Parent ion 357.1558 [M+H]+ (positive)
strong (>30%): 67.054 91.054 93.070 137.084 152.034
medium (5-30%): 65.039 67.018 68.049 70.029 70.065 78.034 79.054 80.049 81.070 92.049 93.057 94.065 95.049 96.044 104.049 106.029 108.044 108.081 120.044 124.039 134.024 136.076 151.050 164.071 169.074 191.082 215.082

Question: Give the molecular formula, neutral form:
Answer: C18H20N4O4
Question: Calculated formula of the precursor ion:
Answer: C18H21N4O4+
Question: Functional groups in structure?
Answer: amide, pyridine, pyrrolidine
Question: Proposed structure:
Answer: CC(C)c1cc(C(=O)N2CC3CC2C3c2ocnc2C(N)=O)cc(=O)[nH]1
Question: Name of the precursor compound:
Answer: 5-{2-[2-hydroxy-6-(propan-2-yl)pyridine-4-carbonyl]-2-azabicyclo[2.1.1]hexan-5-yl}-1,3-oxazole-4-carboxamide
Question: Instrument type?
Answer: Orbitrap ID-X
Question: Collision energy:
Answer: 60% (normalized)
